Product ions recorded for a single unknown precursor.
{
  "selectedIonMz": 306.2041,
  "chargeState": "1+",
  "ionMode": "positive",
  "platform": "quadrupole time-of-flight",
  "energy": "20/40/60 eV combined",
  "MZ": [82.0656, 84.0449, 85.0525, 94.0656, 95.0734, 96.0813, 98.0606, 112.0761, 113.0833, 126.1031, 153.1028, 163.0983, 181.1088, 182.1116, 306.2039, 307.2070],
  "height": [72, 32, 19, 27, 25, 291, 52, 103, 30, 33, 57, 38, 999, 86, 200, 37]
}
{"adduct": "[M+H]+", "formula": "C14H23N7O", "smiles": "CC(C)Cn1ncnc1CN1CCC(O)(Cn2ccnn2)C1", "name": "1-{[1-(2-methylpropyl)-1H-1,2,4-triazol-5-yl]methyl}-3-[(1H-1,2,3-triazol-1-yl)methyl]pyrrolidin-3-ol"}
